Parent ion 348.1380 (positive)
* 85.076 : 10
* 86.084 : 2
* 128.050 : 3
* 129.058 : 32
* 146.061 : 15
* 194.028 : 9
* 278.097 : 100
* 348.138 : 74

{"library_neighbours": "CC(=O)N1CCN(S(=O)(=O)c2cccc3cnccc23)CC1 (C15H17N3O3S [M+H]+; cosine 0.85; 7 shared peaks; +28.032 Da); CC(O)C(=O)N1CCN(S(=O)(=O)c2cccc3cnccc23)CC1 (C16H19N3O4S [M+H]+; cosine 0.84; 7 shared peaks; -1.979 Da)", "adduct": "[M+H]+", "candidate_formulas": "C17H21N3O3S (+1.0 ppm), C17H19ClFN5 (-1.7 ppm), C14H19F6NO2 (-3.7 ppm), C10H15F6N7 (+4.1 ppm), C13H17N9OS (+8.8 ppm); 70 CHNOPSFCl formulas within 10 ppm", "formula": "C17H21N3O3S", "smiles": "CCCC(=O)N1CCN(S(=O)(=O)c2cccc3cnccc23)CC1", "instrument": "Bruker timsTOF Pro 2", "collision_energy": "stepped 20/40/60 eV", "ccs": "176.6"}
